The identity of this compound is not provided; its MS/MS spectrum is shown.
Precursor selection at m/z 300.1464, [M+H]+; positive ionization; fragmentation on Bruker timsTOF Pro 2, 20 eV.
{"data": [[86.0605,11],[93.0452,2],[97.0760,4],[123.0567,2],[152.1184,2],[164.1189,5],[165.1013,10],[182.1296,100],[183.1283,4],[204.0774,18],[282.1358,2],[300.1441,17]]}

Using [M+H]+, the arithmetic 300.1464 - 1.0073 gives 299.1391 Da for M.
26 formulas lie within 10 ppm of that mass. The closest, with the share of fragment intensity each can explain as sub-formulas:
C12H18FN5O3 -0.8 ppm, 89%
C7H19ClFN9O +2.0 ppm, 96%
C13H22N3O3P -2.5 ppm, 89%
C15H17N5O2 +3.0 ppm, 98%
C10H18ClN9 +5.9 ppm, 96%
Although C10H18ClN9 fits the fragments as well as C15H17N5O2 does, the formula is C15H17N5O2 (+3.0 ppm, RDBE 10).
Annotated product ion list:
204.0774 C10H10N3O2+, loss of C5H8N2
182.1296 C9H16N3O+, loss of C6H2N2O
165.1013 C9H13N2O+, loss of C6H5N3O
164.1189 C9H14N3+, loss of C6H4N2O2
97.0760 C5H9N2+, loss of C10H9N3O2
86.0605 C4H8NO+, loss of C11H10N4O
Likely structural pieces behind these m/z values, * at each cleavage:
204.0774 *C1OCCC1NC(=O)c1cc(C#N)c[nH]1
182.1296 *NC1CCOC1c1cnn(CC)c1
165.1013 *C1CCOC1c1cnn(CC)c1
97.0760 *c1cnn(CC)c1
Record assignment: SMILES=N#Cc1c[nH]c(C(=O)NC2CCOC2c2cnn(CC)c2)c1; formula=C15H17N5O2
